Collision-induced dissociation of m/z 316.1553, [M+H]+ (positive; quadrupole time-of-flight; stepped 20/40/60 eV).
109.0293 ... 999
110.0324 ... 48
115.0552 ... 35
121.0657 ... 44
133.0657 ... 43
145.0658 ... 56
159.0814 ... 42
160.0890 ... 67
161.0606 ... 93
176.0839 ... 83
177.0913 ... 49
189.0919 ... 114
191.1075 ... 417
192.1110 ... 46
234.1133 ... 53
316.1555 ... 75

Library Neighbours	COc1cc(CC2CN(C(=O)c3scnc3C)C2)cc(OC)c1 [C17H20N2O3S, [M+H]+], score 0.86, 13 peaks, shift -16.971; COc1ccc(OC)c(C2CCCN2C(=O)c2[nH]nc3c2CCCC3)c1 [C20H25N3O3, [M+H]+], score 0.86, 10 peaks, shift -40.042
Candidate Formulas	C18H21NO4 (+3.1 ppm), C16H26FNS2 (-3.3 ppm), C11H18FN7O3 (+8.0 ppm); 33 CHNOPSFCl formulas within 10 ppm
Formula	C18H21NO4
Fragments	191.1075 C12H15O2+, 189.0919 C12H13O2+, 176.0839 C11H12O2+, 161.0606 C10H9O2+, 109.0293 C6H5O2+
Smiles	C1C(Cc2cc(OC)cc(OC)c2)CN1C(=O)c1occc1C
